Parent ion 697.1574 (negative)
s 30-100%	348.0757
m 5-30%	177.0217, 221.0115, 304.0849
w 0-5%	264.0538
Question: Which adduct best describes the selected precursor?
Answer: [2M-H]-
Question: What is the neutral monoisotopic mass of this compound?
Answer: 349.0829
Question: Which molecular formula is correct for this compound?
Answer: C16H16ClN3O4
Question: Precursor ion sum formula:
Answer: C32H31Cl2N6O8-
Question: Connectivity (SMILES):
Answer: O=C(O)CC1CN(C(=O)c2cnn(-c3ccc(Cl)cc3)c2)CCO1
Question: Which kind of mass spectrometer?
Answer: Bruker timsTOF Pro 2
Question: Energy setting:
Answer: 20/40/60 eV combined
Question: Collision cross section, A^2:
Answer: 239.9
